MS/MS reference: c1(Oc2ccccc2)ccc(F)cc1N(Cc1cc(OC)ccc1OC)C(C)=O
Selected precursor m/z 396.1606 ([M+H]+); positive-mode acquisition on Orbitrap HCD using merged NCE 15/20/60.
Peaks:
strong (>30%): 121.0646 [C8H9O+] 151.0752 [C9H11O2+]
medium (5-30%): 91.0539 [C7H7+] 123.0802 [C8H11O+] 139.0753 [C8H11O2+]
weak (<5%): 95.0489 [C6H7O+]
